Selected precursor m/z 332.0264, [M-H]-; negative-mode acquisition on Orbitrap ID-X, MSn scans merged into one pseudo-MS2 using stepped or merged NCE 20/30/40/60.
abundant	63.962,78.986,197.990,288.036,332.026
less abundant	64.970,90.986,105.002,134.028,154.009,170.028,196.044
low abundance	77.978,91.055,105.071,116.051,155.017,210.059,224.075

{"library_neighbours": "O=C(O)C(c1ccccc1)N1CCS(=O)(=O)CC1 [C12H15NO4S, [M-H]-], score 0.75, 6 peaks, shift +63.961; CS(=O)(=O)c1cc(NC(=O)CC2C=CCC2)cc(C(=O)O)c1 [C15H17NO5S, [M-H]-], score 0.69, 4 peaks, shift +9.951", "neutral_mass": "333.0341", "candidate_formulas": "C15H12ClN3O2S (-0.6 ppm), C12H15NO6S2 (-1.2 ppm), C12H16Cl2F3NS (+1.2 ppm), C23H8ClN (-2.6 ppm); 45 CHNOPSFCl formulas within 5 ppm", "formula": "C12H15NO6S2", "smiles": "Cc1cc(C(=O)O)ccc1S(=O)(=O)N1CCS(=O)(=O)CC1"}
